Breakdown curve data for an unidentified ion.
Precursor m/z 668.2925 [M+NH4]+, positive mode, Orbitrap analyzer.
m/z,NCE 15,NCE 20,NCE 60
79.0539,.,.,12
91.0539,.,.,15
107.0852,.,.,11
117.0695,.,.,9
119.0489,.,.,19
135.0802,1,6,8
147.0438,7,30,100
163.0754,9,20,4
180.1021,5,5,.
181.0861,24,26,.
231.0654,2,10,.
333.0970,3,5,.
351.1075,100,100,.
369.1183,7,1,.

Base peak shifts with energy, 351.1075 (C17H19O8+) first, then 147.0438 (C9H7O2+) at the top of the ramp.
Question: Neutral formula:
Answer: C32H42O14
Question: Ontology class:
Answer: Prenol lipids / Terpene glycosides
Question: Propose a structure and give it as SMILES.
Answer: CC(=O)OCC1(O)CCC2C(COC3OC(CO)C(O)C(O)C3OC(=O)C=Cc3ccc(O)cc3)=COC(OC(=O)CC(C)C)C21
